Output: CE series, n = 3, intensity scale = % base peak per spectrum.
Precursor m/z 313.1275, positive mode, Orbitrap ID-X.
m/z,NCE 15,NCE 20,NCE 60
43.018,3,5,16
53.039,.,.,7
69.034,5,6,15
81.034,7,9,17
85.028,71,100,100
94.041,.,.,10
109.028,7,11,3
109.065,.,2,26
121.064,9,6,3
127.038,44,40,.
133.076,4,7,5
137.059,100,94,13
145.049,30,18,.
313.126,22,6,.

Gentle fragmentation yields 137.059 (C8H9O2+) as the main ion, while stronger fragmentation makes 85.028 (C4H5O2+) the main ion.
adduct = [M+H]+
fragments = 145.049 C6H9O4+, 137.059 C8H9O2+, 127.038 C6H7O3+, 109.065 C7H9O+, 109.028 C6H5O2+, 85.028 C4H5O2+, 81.034 C5H5O+, 69.034 C4H5O+
formula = C15H20O7
smiles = COc1ccc(C2OCC3OC(OC)C(O)C(O)C3O2)cc1
